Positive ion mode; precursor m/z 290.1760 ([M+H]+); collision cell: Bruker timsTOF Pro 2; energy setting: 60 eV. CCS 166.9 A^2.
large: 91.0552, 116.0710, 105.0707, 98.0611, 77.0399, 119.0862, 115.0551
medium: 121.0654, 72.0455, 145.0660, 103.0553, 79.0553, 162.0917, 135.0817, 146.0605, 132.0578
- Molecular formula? C17H23NO3
- Best-matching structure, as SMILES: Cc1ccc2c(c1)CN(C(=O)C(C)OCC1CC1)CCO2
